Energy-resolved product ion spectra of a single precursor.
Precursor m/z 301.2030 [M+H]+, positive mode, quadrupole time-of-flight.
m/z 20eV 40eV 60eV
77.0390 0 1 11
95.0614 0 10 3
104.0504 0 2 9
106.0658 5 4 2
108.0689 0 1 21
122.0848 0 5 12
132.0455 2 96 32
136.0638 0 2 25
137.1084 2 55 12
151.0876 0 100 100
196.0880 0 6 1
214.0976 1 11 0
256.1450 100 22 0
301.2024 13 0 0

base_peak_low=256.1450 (C15H18N3O+); base_peak_high=151.0876 (C8H11N2O+)
Formula: C17H24N4O
Smiles: c1(CNCC)ccccc1NC(=O)c1cc(C(C)C)n(C)n1
